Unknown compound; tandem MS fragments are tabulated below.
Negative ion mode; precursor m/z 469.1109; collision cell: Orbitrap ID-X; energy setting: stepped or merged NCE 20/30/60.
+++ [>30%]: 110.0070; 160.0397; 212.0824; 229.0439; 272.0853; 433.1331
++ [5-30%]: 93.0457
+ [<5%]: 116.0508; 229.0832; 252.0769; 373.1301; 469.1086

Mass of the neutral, [M+Cl]- basis: 469.1109 - 34.9694 = 434.1415 Da
Elemental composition C23H22N4O3S (+0.5 ppm, RDBE 15), picked from 114 formulas within 5 ppm.
Diagnostic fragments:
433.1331 C23H21N4O3S-, loss of hydrogen chloride (ClH)
229.0439 C12H9N2OS-, loss of C11H13ClN2O2
160.0397 C9H6NO2-, loss of C14H16ClN3OS
110.0070 C5H4NS-, loss of C18H18ClN3O3
93.0457 C5H5N2-, loss of C18H17ClN2O3S
Pieces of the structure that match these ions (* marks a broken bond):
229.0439 *Sc1ccc(C(=O)Nc2ccccc2)cn1
160.0397 *C(=O)CNC(=O)c1ccccc1
110.0070 *Sc1ccc(*)cn1
Taken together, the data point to N-PHENYL-6-({2-[2-(PHENYLFORMAMIDO)ACETAMIDO]ETHYL}SULFANYL)PYRIDINE-3-CARBOXAMIDE (C23H22N4O3S; c1ccc(C(=O)NCC(=O)NCCSc2ccc(C(=O)Nc3ccccc3)cn2)cc1).
